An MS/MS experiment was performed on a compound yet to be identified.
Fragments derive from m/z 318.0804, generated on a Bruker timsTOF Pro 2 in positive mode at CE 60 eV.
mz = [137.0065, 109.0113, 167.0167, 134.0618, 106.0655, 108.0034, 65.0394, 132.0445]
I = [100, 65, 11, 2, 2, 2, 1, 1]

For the [M+H]+ case the neutral comes to 318.0804 - 1.0073 = 317.0731 Da.
Accurate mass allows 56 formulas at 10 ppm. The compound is C16H15NO4S (+3.0 ppm, 10 rings plus double bonds).
The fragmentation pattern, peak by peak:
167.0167 C8H7O2S+, loss of C8H9NO2
137.0065 C7H5OS+, loss of C9H11NO3
109.0113 C6H5S+, loss of C10H11NO4
Substructures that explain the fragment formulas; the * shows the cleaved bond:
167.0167 *C(=O)c1cc2c(s1)CCOC2
137.0065 *c1cc2c(s1)CCOC2
It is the C16H15NO4S compound drawn as O=C(O)Cc1ccccc1NC(=O)c1cc2c(s1)CCOC2.
